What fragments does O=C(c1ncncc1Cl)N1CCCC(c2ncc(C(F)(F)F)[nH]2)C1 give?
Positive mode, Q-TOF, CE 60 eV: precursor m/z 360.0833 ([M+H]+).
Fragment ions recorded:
85.9798 : 91.9
92.0500 : 12.6
112.9907 : 100.0
132.0687 : 16.5
133.0761 : 14.2
143.0421 : 14.3
149.0324 : 44.3
161.0716 : 18.1
163.0479 : 14.0
163.0669 : 33.9
168.0499 : 44.1
171.0725 : 13.2
181.0778 : 17.5
183.0731 : 47.1
187.0480 : 16.8
203.0801 : 12.4
